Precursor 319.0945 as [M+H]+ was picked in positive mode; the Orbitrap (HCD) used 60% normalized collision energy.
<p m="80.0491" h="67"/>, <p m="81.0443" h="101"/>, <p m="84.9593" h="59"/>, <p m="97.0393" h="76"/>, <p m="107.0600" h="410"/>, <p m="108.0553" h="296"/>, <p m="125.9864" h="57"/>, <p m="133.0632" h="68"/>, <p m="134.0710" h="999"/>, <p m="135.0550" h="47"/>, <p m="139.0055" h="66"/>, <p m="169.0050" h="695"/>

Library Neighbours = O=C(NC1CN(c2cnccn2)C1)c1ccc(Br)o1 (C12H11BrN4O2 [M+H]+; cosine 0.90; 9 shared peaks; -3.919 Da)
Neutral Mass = 318.0884
Candidate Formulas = C11H21F2O4PS (+1.9 ppm), C15H23ClOS2 (-2.1 ppm), C8H20ClFN6S2 (+2.8 ppm), C10H17F3N2O4S (+3.5 ppm), C15H15ClN4O2 (-3.6 ppm); 39 CHNOPSFCl formulas within 5 ppm
Formula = C15H15ClN4O2
Fragments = 169.0050 C8H6ClO2+; 134.0710 C7H8N3+; 108.0553 C5H6N3+; 107.0600 C6H7N2+; 81.0443 C4H5N2+
Groups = amide; methoxy; benzene ring; aryl chloride
Smiles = COc1ccc(Cl)cc1C(=O)NC1CN(c2cnccn2)C1
Name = 5-chloro-2-methoxy-N-[1-(pyrazin-2-yl)azetidin-3-yl]benzamide
